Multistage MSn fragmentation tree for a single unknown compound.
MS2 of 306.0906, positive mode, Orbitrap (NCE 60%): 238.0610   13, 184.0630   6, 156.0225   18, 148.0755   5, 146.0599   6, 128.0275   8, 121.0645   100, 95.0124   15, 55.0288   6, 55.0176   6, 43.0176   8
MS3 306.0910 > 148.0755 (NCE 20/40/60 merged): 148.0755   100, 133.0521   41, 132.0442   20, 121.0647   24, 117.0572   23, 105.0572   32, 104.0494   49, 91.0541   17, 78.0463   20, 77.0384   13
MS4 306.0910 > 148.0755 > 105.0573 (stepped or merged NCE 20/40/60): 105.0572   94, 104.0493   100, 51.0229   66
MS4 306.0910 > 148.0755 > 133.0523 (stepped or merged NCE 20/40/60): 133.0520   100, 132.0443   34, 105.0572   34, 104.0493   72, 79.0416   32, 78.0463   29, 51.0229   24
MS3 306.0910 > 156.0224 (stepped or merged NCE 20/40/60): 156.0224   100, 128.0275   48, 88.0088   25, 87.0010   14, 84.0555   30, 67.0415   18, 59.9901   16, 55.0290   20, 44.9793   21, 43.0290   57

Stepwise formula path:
C14H16N3O3S+ -(C9H10O2)-> C5H6N3OS+
- Ionized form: [M+H]+
- Which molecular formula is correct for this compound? C14H15N3O3S
- Please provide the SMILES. c1(SCC(C)=O)nc(=O)c(Cc2ccc(OC)cc2)n[nH]1
